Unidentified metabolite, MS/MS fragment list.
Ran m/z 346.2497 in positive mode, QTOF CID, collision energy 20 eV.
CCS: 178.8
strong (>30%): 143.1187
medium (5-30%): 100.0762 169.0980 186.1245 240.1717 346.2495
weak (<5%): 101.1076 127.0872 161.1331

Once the [M+H]+ adduct is accounted for, M = 346.2497 - 1.0073 = 345.2424 Da.
At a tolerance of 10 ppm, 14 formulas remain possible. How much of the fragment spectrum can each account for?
C13H31N9S +0.3 ppm, 15%
C17H32FN3O3 -1.0 ppm, 98%
C20H31N3O2 +2.3 ppm, 100%
C13H28FN9O +6.8 ppm, 84%
C17H35N3O2S -7.5 ppm, 98%
Parsimony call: C20H31N3O2 (+2.3 ppm, RDBE 7) beats C17H32FN3O3, which covers the fragments equally but needs more heteroatom kinds.
MS2 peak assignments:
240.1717 C12H22N3O2+, loss of C8H10
186.1245 C8H16N3O2+, loss of C12H16
169.0980 C8H13N2O2+, loss of C12H19N
143.1187 C7H15N2O+, loss of C13H17NO
127.0872 C6H11N2O+, loss of C14H21NO
101.1076 C5H13N2+, loss of C15H19NO2
100.0762 C5H10NO+, loss of C15H22N2O
The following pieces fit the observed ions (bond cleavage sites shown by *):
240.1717 *C(C)(C)CNC(=O)N1CCCN(C(C)=O)CC1
186.1245 *NC(=O)N1CCCN(C(C)=O)CC1
169.0980 *C(=O)N1CCCN(C(C)=O)CC1
143.1187 *N1CCCN(C(C)=O)CC1
Confirmed: CC(=O)N1CCCN(C(=O)NCC(C)(C)c2ccc(C)cc2C)CC1 (C20H31N3O2).
